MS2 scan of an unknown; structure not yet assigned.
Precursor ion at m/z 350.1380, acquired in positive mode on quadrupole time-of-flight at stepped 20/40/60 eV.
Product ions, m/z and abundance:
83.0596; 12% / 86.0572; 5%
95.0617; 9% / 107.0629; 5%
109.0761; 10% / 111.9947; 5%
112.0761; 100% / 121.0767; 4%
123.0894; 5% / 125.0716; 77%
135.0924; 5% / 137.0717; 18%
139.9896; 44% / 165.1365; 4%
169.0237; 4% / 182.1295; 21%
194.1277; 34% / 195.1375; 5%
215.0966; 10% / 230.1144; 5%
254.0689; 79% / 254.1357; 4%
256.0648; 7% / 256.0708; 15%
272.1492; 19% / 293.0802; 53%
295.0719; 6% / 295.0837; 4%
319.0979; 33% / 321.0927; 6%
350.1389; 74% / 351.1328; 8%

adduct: [M+H]+
formula: C16H20ClN5O2
smiles: C1(CNC(=O)c2ccncc2Cl)OCCN(C)C1c1ccnn1C
